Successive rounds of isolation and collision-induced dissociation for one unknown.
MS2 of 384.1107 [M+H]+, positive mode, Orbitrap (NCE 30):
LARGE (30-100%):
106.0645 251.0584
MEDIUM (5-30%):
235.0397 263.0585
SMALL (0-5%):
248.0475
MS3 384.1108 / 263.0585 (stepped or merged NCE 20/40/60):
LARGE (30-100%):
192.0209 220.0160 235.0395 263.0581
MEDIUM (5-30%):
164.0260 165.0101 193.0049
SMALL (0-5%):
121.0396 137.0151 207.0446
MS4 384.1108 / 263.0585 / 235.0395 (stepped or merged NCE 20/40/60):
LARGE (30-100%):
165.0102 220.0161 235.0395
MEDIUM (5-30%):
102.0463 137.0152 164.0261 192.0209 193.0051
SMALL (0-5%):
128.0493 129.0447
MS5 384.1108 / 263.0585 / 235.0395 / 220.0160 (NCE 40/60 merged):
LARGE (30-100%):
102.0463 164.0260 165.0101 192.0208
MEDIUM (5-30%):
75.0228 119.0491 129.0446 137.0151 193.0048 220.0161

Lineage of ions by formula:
C20H19ClN3O3+, minus C7H7NO gives C13H12ClN2O2+, minus CH2N gives C12H10ClNO2+, minus CH3 gives C11H7ClNO2+
{"formula": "C20H18ClN3O3", "smiles": "COc1ccc(-c2ccc(C=NNC(=O)CNc3ccccc3)o2)cc1Cl"}
